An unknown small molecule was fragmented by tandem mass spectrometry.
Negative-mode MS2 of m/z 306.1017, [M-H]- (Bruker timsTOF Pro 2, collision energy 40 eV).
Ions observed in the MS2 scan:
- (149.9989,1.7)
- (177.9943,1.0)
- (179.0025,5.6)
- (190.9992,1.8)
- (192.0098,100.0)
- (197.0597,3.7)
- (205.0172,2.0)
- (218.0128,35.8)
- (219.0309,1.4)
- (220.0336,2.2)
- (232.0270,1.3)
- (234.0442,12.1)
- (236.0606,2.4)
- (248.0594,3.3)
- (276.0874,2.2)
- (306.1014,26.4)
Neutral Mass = 307.1088
Formula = C15H18ClN3O2
Smiles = CC1COCCN(Cc2nc3ccc(Cl)cc3c(=O)[nH]2)C1
